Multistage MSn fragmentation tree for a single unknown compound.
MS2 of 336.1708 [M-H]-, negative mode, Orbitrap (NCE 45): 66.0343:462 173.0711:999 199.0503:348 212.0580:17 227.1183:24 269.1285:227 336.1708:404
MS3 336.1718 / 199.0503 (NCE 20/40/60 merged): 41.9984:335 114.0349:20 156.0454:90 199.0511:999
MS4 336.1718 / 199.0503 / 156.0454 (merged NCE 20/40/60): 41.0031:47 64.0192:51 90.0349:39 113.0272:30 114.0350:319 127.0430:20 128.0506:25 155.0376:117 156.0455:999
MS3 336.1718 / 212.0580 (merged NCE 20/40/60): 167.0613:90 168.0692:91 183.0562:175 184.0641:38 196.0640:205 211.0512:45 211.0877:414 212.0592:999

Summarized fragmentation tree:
C20H22N3O2-, minus C9H15N gives C11H7N2O2-, minus CHNO gives C10H6NO-
C20H22N3O2-, minus C8H14N gives C12H8N2O2-
Q: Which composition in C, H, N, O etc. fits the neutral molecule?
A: C20H23N3O2
Q: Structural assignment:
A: c1cc2c(C)cc(=O)[nH]c2cc1NC(=O)C(CC(C)C)n1cccc1
